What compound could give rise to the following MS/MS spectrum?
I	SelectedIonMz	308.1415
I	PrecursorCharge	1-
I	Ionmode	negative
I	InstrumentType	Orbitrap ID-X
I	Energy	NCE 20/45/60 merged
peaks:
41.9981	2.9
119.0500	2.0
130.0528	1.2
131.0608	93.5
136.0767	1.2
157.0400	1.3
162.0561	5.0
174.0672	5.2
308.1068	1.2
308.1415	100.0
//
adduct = [M-H]-
formula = C18H19N3O2
smiles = COc1cccc(CCNC(=O)Nc2c[nH]c3ccccc23)c1
